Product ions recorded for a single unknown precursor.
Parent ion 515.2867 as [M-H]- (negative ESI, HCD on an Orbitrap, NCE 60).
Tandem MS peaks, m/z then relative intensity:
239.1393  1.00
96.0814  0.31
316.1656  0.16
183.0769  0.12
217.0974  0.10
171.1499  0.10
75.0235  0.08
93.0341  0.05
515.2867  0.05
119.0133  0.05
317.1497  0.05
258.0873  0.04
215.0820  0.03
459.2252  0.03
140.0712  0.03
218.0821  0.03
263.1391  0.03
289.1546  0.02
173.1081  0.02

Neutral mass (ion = [M-H]-): 515.2867 + 1.0073 = 516.2940 Da.
Candidates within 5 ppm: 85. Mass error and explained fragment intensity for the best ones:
C21H41N8O5P +0.4 ppm, 100%
C25H42F2N4O3S -1.1 ppm, 100%
C27H40N4O6 -1.6 ppm, 100%
C26H46FN2O3PS -2.1 ppm, 100%
C26H43F2N2O4P +2.2 ppm, 99%
Result: C27H40N4O6 (-1.6 ppm, RDBE 10). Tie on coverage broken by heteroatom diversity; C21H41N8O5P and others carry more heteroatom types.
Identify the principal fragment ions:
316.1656 C17H22N3O3-, loss of C10H17NO3
239.1393 C12H19N2O3-, loss of C15H20N2O3
217.0974 C12H13N2O2-, loss of C15H26N2O4
183.0769 C8H11N2O3-, loss of C19H28N2O3
171.1499 C9H19N2O-, loss of C18H20N2O5
119.0133 C7H3O2-, loss of C20H36N4O4
96.0814 C6H10N-, loss of C21H29N3O6
93.0341 C6H5O-, loss of C21H34N4O5
75.0235 C6H3-, loss of C21H36N4O6
The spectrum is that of DiBAC4(3), C27H40N4O6, SMILES CCCCN1C(=O)C(=CC=CC2C(=O)N(CCCC)C(=O)N(CCCC)C2=O)C(=O)N(CCCC)C1=O.
